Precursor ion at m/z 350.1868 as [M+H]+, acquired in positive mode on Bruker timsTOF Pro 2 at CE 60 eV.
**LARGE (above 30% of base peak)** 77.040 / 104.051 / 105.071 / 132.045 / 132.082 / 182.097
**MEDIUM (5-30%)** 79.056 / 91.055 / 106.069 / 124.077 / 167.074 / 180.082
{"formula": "C21H23N3O2", "diagnostic_ions": "91.055 = benzyl/tropylium, 77.040 = phenyl", "groups": "amide, lactam, secondary amine, benzene ring", "smiles": "N(C(=O)C(NC1CCN(CC=C)C1=O)c1ccccc1)c1ccccc1", "name": "2-{[2-oxo-1-(prop-2-en-1-yl)pyrrolidin-3-yl]amino}-N,2-diphenylacetamide"}
